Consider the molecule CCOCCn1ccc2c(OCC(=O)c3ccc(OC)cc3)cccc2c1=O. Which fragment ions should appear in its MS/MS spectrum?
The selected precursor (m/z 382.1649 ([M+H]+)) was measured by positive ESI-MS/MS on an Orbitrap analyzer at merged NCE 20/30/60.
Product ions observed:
  382.1657 / 48
  336.1233 / 87
  201.0785 / 5
  200.0706 / 3
  188.0704 / 3
  187.0627 / 100
  159.0677 / 21
  121.0646 / 2
